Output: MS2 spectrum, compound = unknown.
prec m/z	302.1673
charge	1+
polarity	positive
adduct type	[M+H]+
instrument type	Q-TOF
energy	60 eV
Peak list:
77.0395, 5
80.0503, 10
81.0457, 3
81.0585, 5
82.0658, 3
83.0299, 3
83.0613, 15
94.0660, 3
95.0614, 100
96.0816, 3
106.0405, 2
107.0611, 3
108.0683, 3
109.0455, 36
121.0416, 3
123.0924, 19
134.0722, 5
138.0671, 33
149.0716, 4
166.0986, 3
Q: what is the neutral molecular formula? C17H20FN3O. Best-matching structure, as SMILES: Cn1nc(C(=O)NC(C)(C)c2ccccc2F)cc1C1CC1.
